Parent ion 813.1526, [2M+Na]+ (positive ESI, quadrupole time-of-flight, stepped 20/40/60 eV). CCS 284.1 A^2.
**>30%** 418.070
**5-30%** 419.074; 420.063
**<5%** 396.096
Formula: C18H19Cl2N3O3
